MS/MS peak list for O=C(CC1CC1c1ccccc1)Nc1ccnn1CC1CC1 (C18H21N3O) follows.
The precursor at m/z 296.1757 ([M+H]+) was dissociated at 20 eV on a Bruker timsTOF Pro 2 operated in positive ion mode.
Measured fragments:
84.056|25(C3H6N3+) 110.035|22(C4H4N3O+)
138.103|27(C7H12N3+) 159.081|13(C11H11O+)
164.082|53(C8H10N3O+) 224.118|14(C14H14N3+)
242.129|100(C14H16N3O+) 296.176|100(C18H22N3O+)
CCS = 167.4
